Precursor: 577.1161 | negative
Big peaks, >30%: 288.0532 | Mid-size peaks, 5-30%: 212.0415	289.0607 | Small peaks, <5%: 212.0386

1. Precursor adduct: [2M-H]-
2. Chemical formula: C11H15NO6S
3. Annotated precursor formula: C22H29N2O12S2-
4. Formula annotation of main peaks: 212.0386 C9H10NO3S-
5. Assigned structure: COCC1(C(=O)O)CCCN1S(=O)(=O)c1ccco1
6. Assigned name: 1-(furan-2-sulfonyl)-2-(methoxymethyl)pyrrolidine-2-carboxylic acid
7. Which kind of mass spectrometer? Bruker timsTOF Pro 2
8. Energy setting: 20 eV
9. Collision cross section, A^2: 220.6
